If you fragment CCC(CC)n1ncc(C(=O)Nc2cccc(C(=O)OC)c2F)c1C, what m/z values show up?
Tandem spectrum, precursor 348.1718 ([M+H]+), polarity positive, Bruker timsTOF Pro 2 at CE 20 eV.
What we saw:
#1 (109.040,42) = C5H5N2O+
#2 (179.118,43) = C10H15N2O+
#3 (246.068,999) = C12H9FN3O2+
#4 (258.087,39) = C13H12N3O3+
#5 (278.094,945) = C13H13FN3O3+
#6 (316.146,113) = C17H19FN3O2+
#7 (348.172,780) = C18H23FN3O3+
CCS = 181.0
